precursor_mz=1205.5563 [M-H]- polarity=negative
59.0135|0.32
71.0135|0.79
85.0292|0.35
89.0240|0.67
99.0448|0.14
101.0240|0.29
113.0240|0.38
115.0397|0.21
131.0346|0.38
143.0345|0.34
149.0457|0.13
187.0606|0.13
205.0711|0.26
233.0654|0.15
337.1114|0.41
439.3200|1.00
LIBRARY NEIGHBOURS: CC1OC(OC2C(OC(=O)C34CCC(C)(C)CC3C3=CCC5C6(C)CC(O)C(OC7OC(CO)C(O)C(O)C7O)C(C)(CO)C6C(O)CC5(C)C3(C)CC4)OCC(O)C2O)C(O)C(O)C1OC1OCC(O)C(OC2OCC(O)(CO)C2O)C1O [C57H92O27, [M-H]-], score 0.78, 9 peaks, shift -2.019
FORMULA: C57H90O27
FRAGMENTS: 337.1114 C13H21O10-; 89.0240 C3H5O3-; 71.0135 C3H3O2-
RDBE: 13
GROUPS: carboxylic acid; ester; alcohol; glycoside
SMILES: CC1OC(OC2C(OC(=O)C34CCC(C)(C)CC3C3=CCC5C6(C)CC(O)C(OC7OC(CO)C(O)C(O)C7OC7OCC(O)C(O)C7O)C(C)(C(=O)O)C6CCC5(C)C3(C)CC4)OCC(O)C2O)C(O)C(O)C1OC1OCC(O)C(O)C1O
INSTRUMENT: Orbitrap ID-X
COLLISION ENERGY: NCE 45
